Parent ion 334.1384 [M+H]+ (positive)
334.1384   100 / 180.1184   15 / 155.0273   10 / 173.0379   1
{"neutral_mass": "333.1311", "candidate_formulas": "C17H20FN3OS (0.0 ppm), C10H20N7O4P (-0.9 ppm), C12H23F3NO4P (-1.7 ppm), C13H23ClF3NO3 (-2.2 ppm), C20H19N3S (+3.5 ppm); 25 CHNOPSFCl formulas within 5 ppm", "formula": "C17H20FN3OS", "smiles": "c1cc(F)ccc1CC1CCN(C(=O)c2c(C)nsc2NC)C1", "instrument": "Orbitrap ID-X", "collision_energy": "NCE 15%"}
